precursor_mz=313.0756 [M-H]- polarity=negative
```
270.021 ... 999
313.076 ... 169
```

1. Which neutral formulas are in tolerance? C17H15ClN2O2 (+2.1 ppm), C7H15F5N4O2S (-2.3 ppm), C13H21Cl2FO3 (-7.3 ppm); 62 CHNOPSFCl formulas within 10 ppm
2. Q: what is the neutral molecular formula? C17H15ClN2O2
3. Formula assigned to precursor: C17H14ClN2O2-
4. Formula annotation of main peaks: 270.021 C14H7ClN2O2-
5. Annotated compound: N-[3-chloro-4-(propan-2-yloxy)phenyl]-4-cyanobenzamide
6. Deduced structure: CC(C)Oc1ccc(NC(=O)c2ccc(C#N)cc2)cc1Cl
7. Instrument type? Bruker timsTOF Pro 2
8. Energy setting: 20 eV
9. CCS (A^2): 177.4
